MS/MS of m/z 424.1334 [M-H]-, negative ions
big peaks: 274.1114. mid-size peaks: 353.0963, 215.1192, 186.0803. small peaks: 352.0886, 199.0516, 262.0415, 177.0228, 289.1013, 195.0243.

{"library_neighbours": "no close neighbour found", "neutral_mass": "425.1409", "formula": "C22H23N3O4S", "fragments": "353.0963 C19H17N2O3S-", "rdbe": "13", "smiles": "CCN1C(=O)CC(c2nc(-c3ccc(S(C)(=O)=O)cc3)no2)C1c1cccc(C)c1", "name": "1-ethyl-4-[3-(4-methanesulfonylphenyl)-1,2,4-oxadiazol-5-yl]-5-(3-methylphenyl)pyrrolidin-2-one", "instrument": "Bruker timsTOF Pro 2", "collision_energy": "40 eV", "ccs": "210.8"}
